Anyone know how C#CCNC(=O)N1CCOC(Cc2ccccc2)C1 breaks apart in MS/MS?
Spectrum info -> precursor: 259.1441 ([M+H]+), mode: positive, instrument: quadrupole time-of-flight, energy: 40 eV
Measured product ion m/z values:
FAINT: m/z 178.1226 [C11H16NO+]
MODERATE: m/z 74.0603 [C3H8NO+] 115.0550 [C9H7+] 117.0708 [C9H9+]
INTENSE: m/z 91.0547 [C7H7+]
CCS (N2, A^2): 156.4
